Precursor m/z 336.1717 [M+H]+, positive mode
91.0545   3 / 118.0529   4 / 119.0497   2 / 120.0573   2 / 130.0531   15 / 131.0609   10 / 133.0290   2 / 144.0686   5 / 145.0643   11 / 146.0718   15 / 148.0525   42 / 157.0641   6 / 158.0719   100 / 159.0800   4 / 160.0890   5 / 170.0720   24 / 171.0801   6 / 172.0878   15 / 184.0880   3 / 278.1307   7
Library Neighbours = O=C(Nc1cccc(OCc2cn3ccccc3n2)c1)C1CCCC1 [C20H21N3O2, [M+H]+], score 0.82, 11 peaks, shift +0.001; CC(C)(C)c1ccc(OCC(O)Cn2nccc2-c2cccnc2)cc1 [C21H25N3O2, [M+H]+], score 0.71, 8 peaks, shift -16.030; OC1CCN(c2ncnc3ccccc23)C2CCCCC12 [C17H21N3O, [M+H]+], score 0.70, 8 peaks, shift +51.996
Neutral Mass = 335.1634
Formula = C20H21N3O2
Smiles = COc1cccc(C2CCN(c3ncnc4ccccc34)C2)c1OC
Instrument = Orbitrap ID-X
Collision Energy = NCE 60
